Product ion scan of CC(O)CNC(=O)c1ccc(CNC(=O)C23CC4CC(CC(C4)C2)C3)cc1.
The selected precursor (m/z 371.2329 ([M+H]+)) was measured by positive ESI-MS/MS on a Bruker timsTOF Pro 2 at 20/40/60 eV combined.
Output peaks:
strong (>30%): 135.117 [C10H15+] 296.165 [C19H22NO2+] 371.234 [C22H31N2O3+]
medium (5-30%): 314.175 [C19H24NO3+]
weak (<5%): 79.055 [C6H7+] 91.055 [C7H7+] 93.070 [C7H9+] 107.086 [C8H11+] 353.223 [C22H29N2O2+] 354.211
